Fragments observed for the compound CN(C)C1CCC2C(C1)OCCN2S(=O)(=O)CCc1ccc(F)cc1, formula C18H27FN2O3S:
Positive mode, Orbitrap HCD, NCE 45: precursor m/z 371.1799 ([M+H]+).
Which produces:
strong (>30%): 46.065 123.060
medium (5-30%): 79.054 81.070 103.054 124.112 138.091 139.099
